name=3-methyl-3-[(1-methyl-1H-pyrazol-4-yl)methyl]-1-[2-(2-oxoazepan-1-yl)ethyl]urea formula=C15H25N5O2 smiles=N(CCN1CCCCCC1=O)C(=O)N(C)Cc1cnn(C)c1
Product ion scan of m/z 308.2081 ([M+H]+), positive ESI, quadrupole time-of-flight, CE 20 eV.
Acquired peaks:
S, >30%: [95.0610, 183.1133]
M, 5-30%: [126.1031, 140.1075, 251.1873]
W, <5%: [169.1336]
